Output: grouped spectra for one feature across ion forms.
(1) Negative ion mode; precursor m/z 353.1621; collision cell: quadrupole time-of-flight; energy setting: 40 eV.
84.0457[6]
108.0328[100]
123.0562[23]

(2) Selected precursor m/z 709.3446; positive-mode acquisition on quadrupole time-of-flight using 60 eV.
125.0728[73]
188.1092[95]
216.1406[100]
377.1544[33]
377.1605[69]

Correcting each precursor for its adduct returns 354.1694 from 353.1621 as [M-H]-, 354.1687 from 709.3446 as [2M+H]+.
formula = C19H22N4O3
fragments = from the [2M+H]+ precursor, 125.0728 C6H9N2O+
smiles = COc1ncccc1NC(=O)NC(CN1CCCC1=O)c1ccccc1
name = 3-(2-methoxypyridin-3-yl)-1-[2-(2-oxopyrrolidin-1-yl)-1-phenylethyl]urea
